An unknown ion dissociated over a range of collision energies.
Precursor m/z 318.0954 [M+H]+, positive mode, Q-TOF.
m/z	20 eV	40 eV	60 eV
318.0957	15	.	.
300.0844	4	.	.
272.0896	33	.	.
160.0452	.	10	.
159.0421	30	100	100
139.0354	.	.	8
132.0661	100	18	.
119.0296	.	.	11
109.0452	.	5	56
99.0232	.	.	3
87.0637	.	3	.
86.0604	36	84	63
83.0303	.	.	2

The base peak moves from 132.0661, C5H10NO3+, at the lowest energy to 159.0421, C8H6F3+, at the highest.
Question: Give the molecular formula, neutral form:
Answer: C14H14F3NO4
Question: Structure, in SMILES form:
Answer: O=C(O)C1COCCN1C(=O)Cc1cccc(C(F)(F)F)c1
Question: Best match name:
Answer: 4-{2-[3-(trifluoromethyl)phenyl]acetyl}morpholine-3-carboxylic acid
